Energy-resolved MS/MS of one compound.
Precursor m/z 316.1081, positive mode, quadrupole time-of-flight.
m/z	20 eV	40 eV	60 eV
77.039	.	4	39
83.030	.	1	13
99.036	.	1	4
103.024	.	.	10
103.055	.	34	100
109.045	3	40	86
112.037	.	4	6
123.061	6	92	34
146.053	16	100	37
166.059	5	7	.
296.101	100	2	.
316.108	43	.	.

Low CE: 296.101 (C14H13F3N3O+) most intense. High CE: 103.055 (C8H7+) most intense.
adduct: [M+H]+
fragments: 296.101 C14H13F3N3O+; 146.053 C5H6F2N3+; 123.061 C8H8F+; 109.045 C7H6F+; 103.055 C8H7+
formula: C14H13F4N3O
smiles: Cn1ncc(NC(=O)CCc2ccccc2F)c1C(F)(F)F
name: 3-(2-fluorophenyl)-N-[1-methyl-5-(trifluoromethyl)-1H-pyrazol-4-yl]propanamide
